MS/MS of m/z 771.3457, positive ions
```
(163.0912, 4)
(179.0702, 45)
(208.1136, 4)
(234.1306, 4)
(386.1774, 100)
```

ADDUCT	[2M+H]+
NEUTRAL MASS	385.1689
FORMULA	C22H24FNO4
SMILES	CC(NC(=O)C1(c2ccc(F)cc2)CCCC1)c1ccc(OCC(=O)O)cc1
INSTRUMENT	Bruker timsTOF Pro 2
COLLISION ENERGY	stepped 20/40/60 eV
CCS	258.2
